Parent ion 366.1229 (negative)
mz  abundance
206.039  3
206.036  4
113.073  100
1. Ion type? [M+HCOO]-
2. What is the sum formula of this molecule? C16H20ClN3O2
3. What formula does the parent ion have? C17H21ClN3O4-
4. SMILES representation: O=C1CCN(C(=O)NC(c2ccc(Cl)cc2)C2CC2)CCN1
5. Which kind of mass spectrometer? Bruker timsTOF Pro 2
6. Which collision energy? 40 eV
7. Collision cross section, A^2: 187.3
